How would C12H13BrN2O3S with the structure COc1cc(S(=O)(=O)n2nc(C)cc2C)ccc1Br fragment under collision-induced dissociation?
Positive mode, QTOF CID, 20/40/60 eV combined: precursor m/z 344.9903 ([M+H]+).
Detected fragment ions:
#1 77.0396;15 (C6H5+)
#2 78.0467;52 (C6H6+)
#3 107.0133;10
#4 154.9493;39 (C6H4Br+)
#5 169.9368;27 (C6H3BrO+)
#6 184.9602;28 (C7H6BrO+)
#7 200.9550;23
#8 212.9663;10
#9 248.9219;100 (C7H6BrO3S+)
#10 344.9910;20 (C12H14BrN2O3S+)
